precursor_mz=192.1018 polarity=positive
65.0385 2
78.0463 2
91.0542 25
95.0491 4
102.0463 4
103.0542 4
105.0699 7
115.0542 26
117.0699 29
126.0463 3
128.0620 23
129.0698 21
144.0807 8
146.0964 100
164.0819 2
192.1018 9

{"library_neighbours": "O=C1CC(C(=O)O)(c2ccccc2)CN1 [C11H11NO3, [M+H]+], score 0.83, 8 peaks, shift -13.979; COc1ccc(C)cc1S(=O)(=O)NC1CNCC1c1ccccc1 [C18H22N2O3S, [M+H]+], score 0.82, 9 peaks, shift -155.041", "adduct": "[M+H]+", "formula": "C11H13NO2", "diagnostic_ions": "91.0542 = benzyl/tropylium", "smiles": "O=C(O)C1NCCC1c1ccccc1", "instrument": "Orbitrap ID-X, MSn scans merged into one pseudo-MS2", "collision_energy": "NCE 20/30/40/60 merged"}
